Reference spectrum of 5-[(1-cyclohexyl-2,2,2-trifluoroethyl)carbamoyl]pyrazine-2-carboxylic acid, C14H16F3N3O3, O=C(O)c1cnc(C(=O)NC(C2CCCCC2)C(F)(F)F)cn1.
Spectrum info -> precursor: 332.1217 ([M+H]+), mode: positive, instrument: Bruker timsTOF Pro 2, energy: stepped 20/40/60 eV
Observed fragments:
(81.0706,3) "C6H9+",
(96.0562,4) "C4H6N3+",
(98.0218,6) "C2H3F3N+",
(122.0357,5),
(123.0419,4) "C5H6F3+",
(125.0771,7),
(145.0825,4) "C8H11F2+",
(163.0747,7),
(180.1006,5) "C8H13F3N+",
(190.0842,4) "C9H11F3N+",
(258.1227,7),
(286.1159,100) "C13H15F3N3O+",
(304.1268,5) "C13H17F3N3O2+",
(314.1101,34) "C14H15F3N3O2+",
(332.1216,46) "C14H17F3N3O3+"
